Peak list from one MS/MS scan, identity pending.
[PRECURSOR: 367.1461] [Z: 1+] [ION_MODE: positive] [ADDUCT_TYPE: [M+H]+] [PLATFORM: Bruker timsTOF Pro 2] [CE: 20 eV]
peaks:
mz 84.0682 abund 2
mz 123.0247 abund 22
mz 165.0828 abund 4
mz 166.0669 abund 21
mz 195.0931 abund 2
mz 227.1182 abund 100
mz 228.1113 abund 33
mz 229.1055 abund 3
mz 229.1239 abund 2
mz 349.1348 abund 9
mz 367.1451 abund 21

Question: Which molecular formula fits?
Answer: C21H19FN2O3
Question: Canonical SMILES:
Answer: c1(F)ccc(C(=O)NCCNC(=O)COc2ccc3ccccc3c2)cc1
